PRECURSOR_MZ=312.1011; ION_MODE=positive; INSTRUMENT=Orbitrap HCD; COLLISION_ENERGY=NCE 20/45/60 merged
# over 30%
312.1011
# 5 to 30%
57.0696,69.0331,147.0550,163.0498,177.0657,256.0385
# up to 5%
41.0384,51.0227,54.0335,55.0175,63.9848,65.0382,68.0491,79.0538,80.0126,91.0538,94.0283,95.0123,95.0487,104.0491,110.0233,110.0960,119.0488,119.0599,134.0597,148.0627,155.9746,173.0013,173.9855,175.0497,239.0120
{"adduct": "[M+H]+", "formula": "C13H17N3O4S", "smiles": "CC(C)CNS(=O)(=O)c1ccc(-c2nnc(C3CC3)o2)o1", "name": "5-(5-CYCLOPROPYL-1,3,4-OXADIAZOL-2-YL)-N-(2-METHYLPROPYL)FURAN-2-SULFONAMIDE"}
